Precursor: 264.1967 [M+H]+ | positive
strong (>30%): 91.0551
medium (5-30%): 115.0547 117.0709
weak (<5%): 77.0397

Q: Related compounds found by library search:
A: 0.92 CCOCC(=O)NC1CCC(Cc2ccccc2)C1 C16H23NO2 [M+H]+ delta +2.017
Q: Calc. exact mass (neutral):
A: 263.1885
Q: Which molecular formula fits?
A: C16H25NO2
Q: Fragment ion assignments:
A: 117.0709 C9H9+; 115.0547 C9H7+; 91.0551 C7H7+; 77.0397 C6H5+
Q: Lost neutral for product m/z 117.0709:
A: C7H17NO2
Q: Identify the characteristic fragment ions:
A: 91.0551 = benzyl/tropylium, 77.0397 = phenyl
Q: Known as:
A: (2R)-1-phenyl-3-{[3-(propan-2-yloxy)cyclobutyl]amino}propan-2-ol
Q: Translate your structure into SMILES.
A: CC(C)OC1CC(NCC(O)Cc2ccccc2)C1
Q: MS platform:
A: Bruker timsTOF Pro 2
Q: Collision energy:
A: 60 eV
